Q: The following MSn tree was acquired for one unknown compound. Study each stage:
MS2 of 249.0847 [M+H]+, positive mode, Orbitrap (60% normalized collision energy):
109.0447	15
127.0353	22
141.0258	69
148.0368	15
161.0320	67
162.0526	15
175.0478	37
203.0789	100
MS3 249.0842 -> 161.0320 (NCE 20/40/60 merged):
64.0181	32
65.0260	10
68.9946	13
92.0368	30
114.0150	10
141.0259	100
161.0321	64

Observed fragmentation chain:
C10H12F3N2O2+ -(C4H8O2)-> C6H4F3N2+
Candidate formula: C10H11F3N2O2. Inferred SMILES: O=C(O)Cn1nc(C(F)(F)F)c2c1CCCC2.
